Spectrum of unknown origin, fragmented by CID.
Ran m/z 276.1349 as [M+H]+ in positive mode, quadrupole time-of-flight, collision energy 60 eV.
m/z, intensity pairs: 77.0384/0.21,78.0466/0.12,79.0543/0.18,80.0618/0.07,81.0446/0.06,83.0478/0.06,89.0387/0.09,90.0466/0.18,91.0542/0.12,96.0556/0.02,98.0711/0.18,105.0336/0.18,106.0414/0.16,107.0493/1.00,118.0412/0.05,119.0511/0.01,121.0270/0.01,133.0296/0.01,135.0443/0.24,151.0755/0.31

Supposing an [M+H]+ ion, M works out to 276.1349 - 1.0073 = 275.1276 Da.
How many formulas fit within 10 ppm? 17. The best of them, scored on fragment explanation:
C11H18FN3O4 -1.9 ppm, 84%
C14H17N3O3 +2.3 ppm, 100%
C9H18ClN7O +5.4 ppm, 91%
C8H18N7O2P +6.0 ppm, 100%
C12H14FN7 -6.7 ppm, 83%
Coverage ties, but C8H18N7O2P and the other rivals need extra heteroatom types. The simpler C14H17N3O3 is right (+2.3 ppm; RDBE 8).
Can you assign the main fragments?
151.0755 C9H11O2+, loss of C5H7N3O
135.0443 C8H7O2+, loss of C6H11N3O
107.0493 C7H7O+, loss of C7H11N3O2; hydroxybenzyl
106.0414 C5H4N3+, loss of C9H14O3
105.0336 C7H5O+, loss of C7H13N3O2
98.0711 C4H8N3+, loss of C10H10O3
90.0466 C7H6+, loss of C7H12N3O3
79.0543 C6H7+, loss of C8H11N3O3
77.0384 C6H5+, loss of C8H13N3O3; phenyl
Here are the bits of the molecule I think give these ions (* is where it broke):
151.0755 *Cc1ccc(OC)c(OC)c1
135.0443 *c1ccc(OC)c(OC)c1
98.0711 *Nc1ccn(C)n1
The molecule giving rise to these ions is COc1ccc(CC(=O)Nc2ccn(C)n2)cc1OC (C14H17N3O3).
